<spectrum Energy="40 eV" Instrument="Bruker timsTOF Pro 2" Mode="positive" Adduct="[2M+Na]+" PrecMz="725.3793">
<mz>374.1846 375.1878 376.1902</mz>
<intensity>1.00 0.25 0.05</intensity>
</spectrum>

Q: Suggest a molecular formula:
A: C21H25N3O2
